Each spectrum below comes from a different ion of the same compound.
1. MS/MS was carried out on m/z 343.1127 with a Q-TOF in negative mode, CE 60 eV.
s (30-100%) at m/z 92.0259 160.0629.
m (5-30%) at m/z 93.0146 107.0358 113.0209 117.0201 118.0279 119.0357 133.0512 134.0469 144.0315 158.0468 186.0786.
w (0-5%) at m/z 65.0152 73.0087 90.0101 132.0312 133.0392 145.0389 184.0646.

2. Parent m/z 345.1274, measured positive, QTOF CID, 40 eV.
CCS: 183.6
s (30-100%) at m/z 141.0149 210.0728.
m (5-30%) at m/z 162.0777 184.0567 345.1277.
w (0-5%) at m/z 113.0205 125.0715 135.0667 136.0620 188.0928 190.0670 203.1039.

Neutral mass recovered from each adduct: 344.1200 from 343.1127 as [M-H]-; 344.1201 from 345.1274 as [M+H]+.
Empirical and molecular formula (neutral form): C16H14F2N6O. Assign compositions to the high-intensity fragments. from the [M-H]- precursor, 160.0629 C7H6N5-; 158.0468 C7H4N5-; 134.0469 C5H4N5-; 117.0201 C5HN4-; 93.0146 C6H2F-. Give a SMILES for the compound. O=C(c1ccc(F)cc1F)N1CCN(c2ncnc3nc[nH]c23)CC1.
